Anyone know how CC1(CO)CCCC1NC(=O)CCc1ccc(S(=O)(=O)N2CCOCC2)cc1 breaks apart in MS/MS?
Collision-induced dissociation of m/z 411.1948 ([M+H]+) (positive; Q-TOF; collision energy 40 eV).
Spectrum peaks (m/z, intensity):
strong (>30%): 112.1124 [C7H14N+] 95.0858 [C7H11+]
medium (5-30%): 148.0761 [C9H10NO+] 282.0792 [C13H16NO4S+] 212.0382 [C9H10NO3S+] 86.0601 [C4H8NO+] 176.0824 67.0545 [C5H7+] 130.1227 [C7H16NO+]
weak (<5%): 131.0499 [C9H7O+] 254.0851 [C12H16NO3S+] 190.1226 [C12H16NO+] 176.1074 [C11H14NO+] 93.0701 [C7H9+] 299.1060 [C13H19N2O4S+] 195.0111 [C9H7O3S+]
CCS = 194.4
